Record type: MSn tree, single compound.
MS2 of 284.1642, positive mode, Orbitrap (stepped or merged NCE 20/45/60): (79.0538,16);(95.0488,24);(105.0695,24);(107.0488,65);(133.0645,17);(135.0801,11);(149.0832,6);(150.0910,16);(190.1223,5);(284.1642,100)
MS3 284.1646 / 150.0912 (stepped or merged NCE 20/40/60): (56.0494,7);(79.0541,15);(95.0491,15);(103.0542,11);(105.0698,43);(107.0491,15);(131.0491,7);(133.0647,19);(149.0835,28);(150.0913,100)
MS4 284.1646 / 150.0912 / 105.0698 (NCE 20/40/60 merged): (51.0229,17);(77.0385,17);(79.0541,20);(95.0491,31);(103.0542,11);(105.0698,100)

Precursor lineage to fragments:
C18H22NO2+, minus C9H10O gives C9H12NO+, minus CH3NO gives C8H9+
Adduct: [M+H-H2O]+. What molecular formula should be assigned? C18H23NO3. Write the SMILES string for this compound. CC(COc1ccccc1)NC(C)C(O)c1ccc(O)cc1. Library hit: isoxsuprine.
